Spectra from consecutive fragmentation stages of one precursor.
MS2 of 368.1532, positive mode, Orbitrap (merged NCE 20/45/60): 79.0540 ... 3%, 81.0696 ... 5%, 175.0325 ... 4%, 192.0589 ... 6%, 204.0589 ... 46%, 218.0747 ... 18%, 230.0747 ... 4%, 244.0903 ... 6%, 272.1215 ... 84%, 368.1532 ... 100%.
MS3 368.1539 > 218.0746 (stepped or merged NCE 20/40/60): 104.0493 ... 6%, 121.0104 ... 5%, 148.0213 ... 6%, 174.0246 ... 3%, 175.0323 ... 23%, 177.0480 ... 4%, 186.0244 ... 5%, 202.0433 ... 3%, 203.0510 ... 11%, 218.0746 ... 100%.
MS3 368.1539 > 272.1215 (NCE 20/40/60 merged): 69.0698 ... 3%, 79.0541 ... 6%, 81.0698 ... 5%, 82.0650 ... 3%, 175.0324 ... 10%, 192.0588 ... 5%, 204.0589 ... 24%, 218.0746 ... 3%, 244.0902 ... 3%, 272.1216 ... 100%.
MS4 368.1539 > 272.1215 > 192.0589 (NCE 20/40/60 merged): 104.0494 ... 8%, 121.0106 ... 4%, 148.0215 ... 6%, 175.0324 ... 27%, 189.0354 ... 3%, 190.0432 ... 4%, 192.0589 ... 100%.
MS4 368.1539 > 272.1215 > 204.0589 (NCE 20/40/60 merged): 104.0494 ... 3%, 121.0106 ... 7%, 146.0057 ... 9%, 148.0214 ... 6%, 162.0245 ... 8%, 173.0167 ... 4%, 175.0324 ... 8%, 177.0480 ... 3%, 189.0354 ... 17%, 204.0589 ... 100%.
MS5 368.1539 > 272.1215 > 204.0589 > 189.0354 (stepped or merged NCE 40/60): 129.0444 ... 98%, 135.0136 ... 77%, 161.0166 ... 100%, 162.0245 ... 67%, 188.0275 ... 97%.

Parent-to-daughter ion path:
C19H22N5OS+ -(C8H10N2O)-> C11H12N3S+
C19H22N5OS+ -(C4H4N2O)-> C15H18N3S+ -(C6H8)-> C9H10N3S+
C19H22N5OS+ -(C4H4N2O)-> C15H18N3S+ -(C5H8)-> C10H10N3S+ -(CH3)-> C9H7N3S+
Question: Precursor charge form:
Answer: [M+H]+
Question: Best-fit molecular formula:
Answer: C19H21N5OS
Question: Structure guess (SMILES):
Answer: c1cnc(OCC2CCN(c3ncnc4sc5c(c34)CCC5)CC2)cn1
